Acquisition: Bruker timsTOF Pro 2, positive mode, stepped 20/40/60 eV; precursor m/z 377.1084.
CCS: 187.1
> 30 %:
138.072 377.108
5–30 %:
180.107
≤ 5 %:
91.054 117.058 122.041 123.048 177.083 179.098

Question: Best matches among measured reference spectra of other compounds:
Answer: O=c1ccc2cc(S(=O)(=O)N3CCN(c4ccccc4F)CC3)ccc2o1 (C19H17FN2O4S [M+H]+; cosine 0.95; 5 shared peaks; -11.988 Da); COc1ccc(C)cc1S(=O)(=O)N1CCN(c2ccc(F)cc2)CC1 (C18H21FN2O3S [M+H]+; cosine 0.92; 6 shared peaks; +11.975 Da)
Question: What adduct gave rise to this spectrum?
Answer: [M+H]+
Question: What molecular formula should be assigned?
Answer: C17H17FN4O3S
Question: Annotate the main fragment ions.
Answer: 138.072 C8H9FN+
Question: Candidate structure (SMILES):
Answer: Cc1noc2ncc(S(=O)(=O)N3CCN(c4ccccc4F)CC3)cc12
Question: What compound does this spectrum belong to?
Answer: 1-(2-fluorophenyl)-4-({3-methyl-[1,2]oxazolo[5,4-b]pyridin-5-yl}sulfonyl)piperazine
